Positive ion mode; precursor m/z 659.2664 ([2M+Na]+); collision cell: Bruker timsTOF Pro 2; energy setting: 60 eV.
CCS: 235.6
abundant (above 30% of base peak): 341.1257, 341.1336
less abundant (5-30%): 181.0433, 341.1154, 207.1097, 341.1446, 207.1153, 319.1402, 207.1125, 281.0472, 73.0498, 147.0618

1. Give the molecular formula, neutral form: C17H19FN2O3
2. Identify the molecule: N-[2-(2-fluorophenoxy)butyl]-1-methyl-2-oxo-1,2-dihydropyridine-4-carboxamide
3. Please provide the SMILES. c1(C(=O)NCC(CC)Oc2ccccc2F)ccn(C)c(=O)c1
